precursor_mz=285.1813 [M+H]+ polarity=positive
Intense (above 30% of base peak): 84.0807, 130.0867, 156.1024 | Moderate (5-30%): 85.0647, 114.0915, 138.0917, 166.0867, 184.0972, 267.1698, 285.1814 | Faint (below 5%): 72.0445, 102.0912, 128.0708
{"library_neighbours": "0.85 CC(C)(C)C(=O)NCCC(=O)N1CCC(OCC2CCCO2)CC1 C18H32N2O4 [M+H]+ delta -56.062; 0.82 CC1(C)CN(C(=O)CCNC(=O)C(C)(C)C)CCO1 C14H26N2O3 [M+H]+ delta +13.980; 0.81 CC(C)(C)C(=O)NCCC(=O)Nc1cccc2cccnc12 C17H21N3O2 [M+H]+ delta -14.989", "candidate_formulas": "C14H24N2O4 (+1.5 ppm), C8H25N6O3P (+5.1 ppm), C13H27F2O2P (+8.3 ppm); 13 CHNOPSFCl formulas within 10 ppm", "formula": "C14H24N2O4", "fragments": "166.0867 C9H12NO2+, 156.1024 C8H14NO2+, 130.0867 C6H12NO2+, 114.0915 C6H12NO+, 84.0807 C5H10N+", "diagnostic_ions": "84.0807 = tetrahydropyridinium (piperidine type)", "rdbe": "4", "groups": "carboxylic acid; amide; piperidine", "smiles": "CC(C)(C)C(=O)NCCC(=O)N1CCCCC1C(=O)O", "instrument": "Bruker timsTOF Pro 2", "collision_energy": "20/40/60 eV combined", "ccs": "168.9"}
